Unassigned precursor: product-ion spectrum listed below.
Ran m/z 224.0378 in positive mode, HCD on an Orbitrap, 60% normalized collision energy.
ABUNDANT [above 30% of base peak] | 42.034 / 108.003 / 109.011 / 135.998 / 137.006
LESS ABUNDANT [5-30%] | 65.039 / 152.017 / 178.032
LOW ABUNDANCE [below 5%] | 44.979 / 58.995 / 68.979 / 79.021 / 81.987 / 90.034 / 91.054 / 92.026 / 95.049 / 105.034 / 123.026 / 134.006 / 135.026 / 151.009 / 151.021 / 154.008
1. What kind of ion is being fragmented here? [M+H]+
2. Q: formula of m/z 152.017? C7H6NOS+
3. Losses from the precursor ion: CH2O2 (formic acid (or H2O + CO)) to 178.032
4. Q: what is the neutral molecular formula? C10H9NO3S
5. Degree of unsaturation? 7
6. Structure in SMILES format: CC(C(=O)O)n1sc2ccccc2c1=O
